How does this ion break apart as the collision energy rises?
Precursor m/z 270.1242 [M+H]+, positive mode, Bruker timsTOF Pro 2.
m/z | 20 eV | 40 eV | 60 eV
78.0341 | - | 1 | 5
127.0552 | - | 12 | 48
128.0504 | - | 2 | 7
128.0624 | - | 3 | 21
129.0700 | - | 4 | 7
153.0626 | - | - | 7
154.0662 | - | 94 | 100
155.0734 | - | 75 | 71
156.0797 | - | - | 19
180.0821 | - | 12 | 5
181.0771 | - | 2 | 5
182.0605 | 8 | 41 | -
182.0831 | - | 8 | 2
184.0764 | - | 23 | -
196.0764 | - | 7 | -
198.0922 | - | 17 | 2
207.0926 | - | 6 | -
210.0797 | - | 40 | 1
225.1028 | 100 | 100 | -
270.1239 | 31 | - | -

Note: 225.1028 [C14H13N2O+] is the top peak at low CE, replaced by 154.0662 [C11H8N+] once the energy is high.
FRAGMENTS: 225.1028 C14H13N2O+; 210.0797 C13H10N2O+; 184.0764 C12H10NO+; 182.0605 C12H8NO+; 155.0734 C11H9N+; 154.0662 C11H8N+
FORMULA: C15H15N3O2
SMILES: c1ccc(-c2cncc(C(=O)NC(C)C(N)=O)c2)cc1
